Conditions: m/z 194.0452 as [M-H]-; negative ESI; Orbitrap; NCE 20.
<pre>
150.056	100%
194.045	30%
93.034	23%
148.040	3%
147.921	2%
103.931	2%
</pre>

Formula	C9H9NO4
Fragments	150.056 C8H8NO2-; 93.034 C6H5O-
Class	Benzenoids > Benzene and substituted derivatives > Benzoic acids and derivatives
Name	3-hydroxyhippuric acid
Smiles	O=C(O)CNC(=O)c1cccc(O)c1
